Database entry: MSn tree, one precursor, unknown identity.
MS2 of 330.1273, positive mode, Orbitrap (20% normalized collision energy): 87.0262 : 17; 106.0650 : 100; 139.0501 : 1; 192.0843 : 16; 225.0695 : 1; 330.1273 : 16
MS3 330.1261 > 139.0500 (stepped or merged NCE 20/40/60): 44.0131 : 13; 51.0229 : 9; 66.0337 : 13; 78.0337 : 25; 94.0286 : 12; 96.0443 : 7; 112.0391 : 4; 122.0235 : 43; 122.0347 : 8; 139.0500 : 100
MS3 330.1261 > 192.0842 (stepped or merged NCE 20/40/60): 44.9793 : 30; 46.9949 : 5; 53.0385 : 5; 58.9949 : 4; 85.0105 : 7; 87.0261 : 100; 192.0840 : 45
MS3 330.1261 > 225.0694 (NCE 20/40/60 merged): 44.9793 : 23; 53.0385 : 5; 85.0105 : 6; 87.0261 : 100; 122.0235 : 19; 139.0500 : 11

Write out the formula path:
C17H20N3O2S+ -(C11H13NS)-> C6H7N2O2+
C17H20N3O2S+ -(C7H7N)-> C10H13N2O2S+
{"adduct": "[M+H]+", "formula": "C17H19N3O2S", "smiles": "O=C(NCCc1ccncc1)c1ccc(OC2CCSC2)nc1"}
